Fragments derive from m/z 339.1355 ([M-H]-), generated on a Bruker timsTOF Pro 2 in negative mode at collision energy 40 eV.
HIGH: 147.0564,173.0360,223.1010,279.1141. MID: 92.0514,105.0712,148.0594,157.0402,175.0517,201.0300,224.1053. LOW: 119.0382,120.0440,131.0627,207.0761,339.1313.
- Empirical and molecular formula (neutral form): C19H20N2O4
- Connectivity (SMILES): c1(C)cccc(C)c1C(=O)Nc1ccc(C(=O)NCC(=O)OC)cc1
- Give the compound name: methyl 2-{[4-(2,6-dimethylbenzamido)phenyl]formamido}acetate
